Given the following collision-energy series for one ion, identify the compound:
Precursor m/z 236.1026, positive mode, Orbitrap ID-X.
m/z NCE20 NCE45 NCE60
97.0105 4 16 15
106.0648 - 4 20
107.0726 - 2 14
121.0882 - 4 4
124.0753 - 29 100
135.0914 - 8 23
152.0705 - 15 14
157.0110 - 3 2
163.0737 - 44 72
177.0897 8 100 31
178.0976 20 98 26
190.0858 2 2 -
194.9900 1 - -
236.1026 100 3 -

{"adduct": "[M+H]+", "fragments": "178.0976 C9H12N3O+; 177.0897 C9H11N3O+; 163.0737 C8H9N3O+", "formula": "C11H13N3O3", "smiles": "Cc1cc(C)c2c(OCC(=O)O)nn(C)c2n1"}
